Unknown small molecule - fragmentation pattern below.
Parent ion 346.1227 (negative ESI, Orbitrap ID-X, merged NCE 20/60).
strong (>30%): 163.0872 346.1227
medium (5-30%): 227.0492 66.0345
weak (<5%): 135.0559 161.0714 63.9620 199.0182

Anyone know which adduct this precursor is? [M-H]-
Which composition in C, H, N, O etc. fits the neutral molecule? C17H21N3O3S
Which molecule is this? 2-ETHYL-N-(2-ETHYLPHENYL)-1-OXO-1H,2H,3H,4H-PYRROLO[1,2-A]PYRAZINE-7-SULFONAMIDE
Deduced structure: CCc1ccccc1NS(=O)(=O)c1cc2n(c1)CCN(CC)C2=O
